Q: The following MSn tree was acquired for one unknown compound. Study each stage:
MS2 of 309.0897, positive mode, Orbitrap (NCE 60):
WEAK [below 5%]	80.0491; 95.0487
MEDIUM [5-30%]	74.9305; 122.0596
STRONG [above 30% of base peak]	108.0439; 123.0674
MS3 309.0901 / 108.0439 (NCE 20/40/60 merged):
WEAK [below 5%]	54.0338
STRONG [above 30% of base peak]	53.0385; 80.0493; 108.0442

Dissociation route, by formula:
C14H17N2O4S+, minus C8H11NO3S gives C6H6NO+
What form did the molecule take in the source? [M+H]+. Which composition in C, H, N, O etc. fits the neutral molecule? C14H16N2O4S. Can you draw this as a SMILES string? COc1ccc(NS(=O)(=O)c2cc(N)ccc2OC)cc1.
